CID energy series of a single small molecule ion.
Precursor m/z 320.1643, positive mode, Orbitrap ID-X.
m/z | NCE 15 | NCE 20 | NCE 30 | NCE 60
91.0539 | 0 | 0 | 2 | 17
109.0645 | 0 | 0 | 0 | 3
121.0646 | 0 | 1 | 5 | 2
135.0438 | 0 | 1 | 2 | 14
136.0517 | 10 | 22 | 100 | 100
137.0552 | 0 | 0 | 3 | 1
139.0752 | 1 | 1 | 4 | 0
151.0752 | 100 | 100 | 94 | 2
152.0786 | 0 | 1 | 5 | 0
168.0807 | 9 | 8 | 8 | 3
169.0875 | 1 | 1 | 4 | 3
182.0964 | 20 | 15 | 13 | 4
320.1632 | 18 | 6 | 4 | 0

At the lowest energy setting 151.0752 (C9H11O2+) is the base peak; at the highest, 136.0517 (C8H8O2+) is.
Which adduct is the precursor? [M+H]+
Which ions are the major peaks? 182.0964 C13H12N+; 151.0752 C9H11O2+; 136.0517 C8H8O2+; 135.0438 C8H7O2+; 91.0539 C7H7+
What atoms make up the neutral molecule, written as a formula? C21H21NO2
What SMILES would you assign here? COc1cccc(CNc2ccc3c4c(cccc24)CC3)c1OC
